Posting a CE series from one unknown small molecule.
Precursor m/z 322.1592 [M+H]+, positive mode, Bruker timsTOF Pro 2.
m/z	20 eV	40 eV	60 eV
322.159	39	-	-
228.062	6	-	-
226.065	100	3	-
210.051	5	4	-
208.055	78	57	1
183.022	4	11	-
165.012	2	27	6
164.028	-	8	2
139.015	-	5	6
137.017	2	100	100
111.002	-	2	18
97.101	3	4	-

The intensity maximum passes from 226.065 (C9H12N3O2S+) at low energy to 137.017 (C6H5N2S+) at high energy.
1. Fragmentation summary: 226.065 C9H12N3O2S+; 208.055 C9H10N3OS+; 165.012 C7H5N2OS+; 137.017 C6H5N2S+
2. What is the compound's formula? C16H23N3O2S
3. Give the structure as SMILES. CC1CCCCC1OCCNC(=O)Cc1cn2ccsc2n1
